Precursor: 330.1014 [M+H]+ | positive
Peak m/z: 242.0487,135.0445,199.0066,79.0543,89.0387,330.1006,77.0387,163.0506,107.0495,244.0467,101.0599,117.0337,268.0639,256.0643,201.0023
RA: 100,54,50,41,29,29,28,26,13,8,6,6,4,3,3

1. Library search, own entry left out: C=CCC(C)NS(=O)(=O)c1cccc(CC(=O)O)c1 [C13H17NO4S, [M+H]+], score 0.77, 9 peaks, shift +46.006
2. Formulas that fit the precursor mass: C14H19NO6S (+2.5 ppm), C17H16ClN3O2 (+3.1 ppm), C8H17F5N3O3P (+4.1 ppm), C9H17F2N5O4S (-8.5 ppm), C14H16FNO7 (+9.2 ppm); 59 CHNOPSFCl formulas within 10 ppm
3. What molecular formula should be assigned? C14H19NO6S
4. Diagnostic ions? 77.0387 = phenyl
5. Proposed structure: CN(CC1COCCO1)S(=O)(=O)c1ccc(CC(=O)O)cc1
6. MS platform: Bruker timsTOF Pro 2
7. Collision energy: 20/40/60 eV combined
8. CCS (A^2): 170.3
